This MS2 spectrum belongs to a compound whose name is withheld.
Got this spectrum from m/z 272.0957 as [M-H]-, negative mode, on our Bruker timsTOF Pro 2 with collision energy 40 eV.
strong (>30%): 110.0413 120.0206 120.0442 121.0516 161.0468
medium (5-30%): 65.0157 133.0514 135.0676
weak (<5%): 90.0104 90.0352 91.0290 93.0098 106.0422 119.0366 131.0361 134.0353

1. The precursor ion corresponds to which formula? C13H11FN5O-
2. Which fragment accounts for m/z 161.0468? C7H5N4O-
3. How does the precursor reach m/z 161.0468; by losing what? C6H6FN
4. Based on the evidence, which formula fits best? C13H12FN5O
5. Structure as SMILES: Cc1nn(CC(=O)Nc2ccc(F)cc2)c(N)c1C#N
